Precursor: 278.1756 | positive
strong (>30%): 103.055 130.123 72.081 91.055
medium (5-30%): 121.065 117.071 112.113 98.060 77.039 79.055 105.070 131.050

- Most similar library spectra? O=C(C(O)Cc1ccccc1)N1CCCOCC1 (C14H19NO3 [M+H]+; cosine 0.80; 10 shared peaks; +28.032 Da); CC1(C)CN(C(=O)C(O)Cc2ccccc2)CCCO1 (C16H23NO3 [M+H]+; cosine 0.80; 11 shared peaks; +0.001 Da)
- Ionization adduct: [M+H]+
- Theoretical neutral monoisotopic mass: 277.1678
- Formula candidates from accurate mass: C16H23NO3 (+1.9 ppm), C14H25F2NS (+2.7 ppm), C11H24ClN5O (+5.0 ppm), C10H24N5O2P (+5.6 ppm), C14H20FN5 (-7.0 ppm); 8 CHNOPSFCl formulas within 10 ppm
- Which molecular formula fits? C16H23NO3
- Label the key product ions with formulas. 130.123 C7H16NO+, 103.055 C8H7+, 72.081 C4H10N+
- Which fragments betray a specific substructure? 91.055 = benzyl/tropylium; 77.039 = phenyl
- In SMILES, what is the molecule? CC1COC(C)(C)CN1C(=O)C(O)Cc1ccccc1
- Instrument: Bruker timsTOF Pro 2
- CE: 40 eV
- CCS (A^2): 165.7
